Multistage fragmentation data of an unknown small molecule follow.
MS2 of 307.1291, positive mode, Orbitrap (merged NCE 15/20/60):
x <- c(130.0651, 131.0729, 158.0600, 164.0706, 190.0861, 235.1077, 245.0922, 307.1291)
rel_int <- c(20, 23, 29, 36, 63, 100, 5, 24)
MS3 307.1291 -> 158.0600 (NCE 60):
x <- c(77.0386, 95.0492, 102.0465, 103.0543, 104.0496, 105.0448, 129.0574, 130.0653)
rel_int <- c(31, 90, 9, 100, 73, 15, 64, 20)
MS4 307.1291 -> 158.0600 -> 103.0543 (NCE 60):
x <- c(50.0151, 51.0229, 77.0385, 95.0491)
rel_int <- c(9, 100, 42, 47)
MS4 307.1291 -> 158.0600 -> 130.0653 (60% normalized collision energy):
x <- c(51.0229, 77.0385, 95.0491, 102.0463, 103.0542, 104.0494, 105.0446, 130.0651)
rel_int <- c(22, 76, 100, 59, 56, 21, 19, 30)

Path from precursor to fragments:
C15H19N2O5+ -(C5H11NO4)-> C10H8NO+ -(C2HNO)-> C8H7+
C15H19N2O5+ -(C5H11NO4)-> C10H8NO+ -(CO)-> C9H8N+
{"adduct": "[M+H]+", "formula": "C15H18N2O5", "smiles": "COC(=O)c1ccc2c(c1)CCC(NC(=O)C(C)O)C(=O)N2"}
